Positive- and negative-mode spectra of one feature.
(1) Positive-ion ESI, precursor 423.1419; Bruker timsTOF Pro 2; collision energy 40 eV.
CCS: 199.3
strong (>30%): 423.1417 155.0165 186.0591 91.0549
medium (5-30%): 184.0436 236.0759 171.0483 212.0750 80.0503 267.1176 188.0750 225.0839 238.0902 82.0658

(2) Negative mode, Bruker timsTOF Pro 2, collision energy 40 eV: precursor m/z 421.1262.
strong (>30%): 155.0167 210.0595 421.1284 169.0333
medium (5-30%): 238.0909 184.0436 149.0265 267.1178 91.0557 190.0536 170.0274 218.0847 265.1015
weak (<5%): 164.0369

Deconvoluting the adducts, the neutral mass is 422.1346 from 423.1419 as [M+H]+, 422.1335 from 421.1262 as [M-H]-.
- Which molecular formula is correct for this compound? C18H20F2N6O2S
- Key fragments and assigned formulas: from the [M+H]+ precursor, 236.0759 C10H8F2N5+, 212.0750 C8H8F2N5+, 186.0591 C6H6F2N5+, 184.0436 C6H4F2N5+, 171.0483 C6H5F2N4+
- SMILES: Cc1ccc(S(=O)(=O)N2CCC(Nc3ccc4nnc(C(F)F)n4n3)CC2)cc1
- So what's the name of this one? N-[3-(difluoromethyl)-[1,2,4]triazolo[4,3-b]pyridazin-6-yl]-1-(4-methylbenzenesulfonyl)piperidin-4-amine
